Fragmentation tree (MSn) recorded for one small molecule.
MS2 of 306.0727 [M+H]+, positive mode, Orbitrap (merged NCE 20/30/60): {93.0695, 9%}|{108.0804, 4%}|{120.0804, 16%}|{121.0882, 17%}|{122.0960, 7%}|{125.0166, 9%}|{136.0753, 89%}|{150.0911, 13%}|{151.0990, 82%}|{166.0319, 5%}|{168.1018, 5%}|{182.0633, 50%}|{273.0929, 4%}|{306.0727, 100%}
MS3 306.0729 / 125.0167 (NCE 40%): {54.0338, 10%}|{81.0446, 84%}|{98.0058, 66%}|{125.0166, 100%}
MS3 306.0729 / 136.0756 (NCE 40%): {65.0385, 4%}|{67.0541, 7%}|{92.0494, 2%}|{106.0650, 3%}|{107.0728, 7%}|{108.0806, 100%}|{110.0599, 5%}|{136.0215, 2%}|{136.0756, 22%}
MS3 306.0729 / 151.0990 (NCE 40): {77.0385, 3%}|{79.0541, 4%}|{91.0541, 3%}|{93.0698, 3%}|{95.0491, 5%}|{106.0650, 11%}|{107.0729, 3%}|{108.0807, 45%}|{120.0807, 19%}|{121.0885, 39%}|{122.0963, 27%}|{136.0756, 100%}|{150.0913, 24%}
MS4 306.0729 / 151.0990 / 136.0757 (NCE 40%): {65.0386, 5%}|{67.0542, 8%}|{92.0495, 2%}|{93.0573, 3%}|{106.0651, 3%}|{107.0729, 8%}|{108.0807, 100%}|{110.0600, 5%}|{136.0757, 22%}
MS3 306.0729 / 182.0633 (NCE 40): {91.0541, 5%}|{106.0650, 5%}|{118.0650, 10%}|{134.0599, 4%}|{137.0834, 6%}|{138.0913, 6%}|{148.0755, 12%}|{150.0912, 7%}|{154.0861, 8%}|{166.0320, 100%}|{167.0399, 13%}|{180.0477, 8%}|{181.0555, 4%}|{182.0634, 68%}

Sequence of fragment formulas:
C14H16N3OS2+, minus C9H11NOS gives C5H5N2S+
C14H16N3OS2+, minus C6H6N2S2 gives C8H10NO+
C14H16N3OS2+, minus C5H3N2S2 gives C9H13NO+, minus CH3 gives C8H10NO+
C14H16N3OS2+, minus C5H4N2S gives C9H12NOS+
Formula: C14H15N3OS2
Tentative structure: COc1c(C)cnc(CSc2nc3sccc3[nH]2)c1C
